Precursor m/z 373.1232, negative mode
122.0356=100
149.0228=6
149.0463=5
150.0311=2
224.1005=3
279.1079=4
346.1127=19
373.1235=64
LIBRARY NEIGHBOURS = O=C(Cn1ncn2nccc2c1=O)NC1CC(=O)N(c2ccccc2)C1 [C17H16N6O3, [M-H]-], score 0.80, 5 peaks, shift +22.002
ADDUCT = [M-H]-
FORMULA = C17H16F2N6O2
FRAGMENTS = 346.1127 C16H14F2N5O2-, 149.0463 C6H5N4O-
RDBE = 12
GROUPS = amide, aniline nitrogen, benzene ring, pyrrolidine, pyrazole, aryl fluoride
SMILES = O=C(Cn1ncn2nccc2c1=O)NC1CCN(c2ccc(F)cc2F)C1
INSTRUMENT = Bruker timsTOF Pro 2
COLLISION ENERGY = 20 eV
CCS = 182.4
